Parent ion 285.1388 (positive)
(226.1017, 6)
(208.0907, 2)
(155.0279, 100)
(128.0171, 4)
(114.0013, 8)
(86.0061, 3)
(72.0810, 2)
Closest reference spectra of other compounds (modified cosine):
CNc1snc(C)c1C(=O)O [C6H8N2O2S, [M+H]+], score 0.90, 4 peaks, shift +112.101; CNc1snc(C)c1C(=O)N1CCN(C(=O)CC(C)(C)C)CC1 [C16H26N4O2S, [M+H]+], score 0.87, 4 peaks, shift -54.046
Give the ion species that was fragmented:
[M+H]+
Identify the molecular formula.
C12H20N4O2S
Hallmark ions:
72.0810 = valine immonium
Substructures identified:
amide
Proposed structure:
CNC(=O)C(NC(=O)c1c(C)nsc1NC)C(C)C
Which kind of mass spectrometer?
Bruker timsTOF Pro 2
Energy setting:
40 eV
CCS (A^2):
166.9
